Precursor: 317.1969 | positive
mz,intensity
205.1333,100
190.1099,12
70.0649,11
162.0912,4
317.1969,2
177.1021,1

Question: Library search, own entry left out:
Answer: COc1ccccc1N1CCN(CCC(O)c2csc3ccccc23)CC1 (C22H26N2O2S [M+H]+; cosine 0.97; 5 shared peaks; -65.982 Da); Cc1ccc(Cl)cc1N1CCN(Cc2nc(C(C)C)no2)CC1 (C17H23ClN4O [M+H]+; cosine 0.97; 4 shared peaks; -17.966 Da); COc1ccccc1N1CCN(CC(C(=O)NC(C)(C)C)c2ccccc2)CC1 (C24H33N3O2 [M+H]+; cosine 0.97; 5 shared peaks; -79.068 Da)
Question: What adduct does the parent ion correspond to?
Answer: [M+H]+
Question: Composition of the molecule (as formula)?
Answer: C17H24N4O2
Question: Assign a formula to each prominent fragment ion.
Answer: 205.1333 C12H17N2O+, 190.1099 C11H14N2O+, 162.0912 C10H12NO+, 70.0649 C4H8N+
Question: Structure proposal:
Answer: COc1ccccc1N1CCN(Cc2nc(C(C)C)no2)CC1
Question: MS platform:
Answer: Orbitrap ID-X
Question: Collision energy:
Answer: NCE 30%
